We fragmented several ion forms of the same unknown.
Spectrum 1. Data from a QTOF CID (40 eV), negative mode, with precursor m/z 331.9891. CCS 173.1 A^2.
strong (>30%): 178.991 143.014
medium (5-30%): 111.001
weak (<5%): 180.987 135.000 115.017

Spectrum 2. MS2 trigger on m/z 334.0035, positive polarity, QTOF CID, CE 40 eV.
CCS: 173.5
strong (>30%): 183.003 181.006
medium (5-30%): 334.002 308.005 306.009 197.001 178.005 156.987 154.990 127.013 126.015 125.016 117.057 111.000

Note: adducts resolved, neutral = 332.9964 from 331.9891 as [M-H]-; 332.9962 from 334.0035 as [M+H]+.
Formula	C16H9Cl2NO3
Fragments	from the [M-H]- precursor, 178.991 C9H4ClO2-; 143.014 C9H3O2-; 111.001 C6H4Cl-
Name	6-chloro-N-(2-chlorophenyl)-4-oxo-4H-chromene-2-carboxamide
Smiles	O=C(Nc1ccccc1Cl)c1cc(=O)c2cc(Cl)ccc2o1
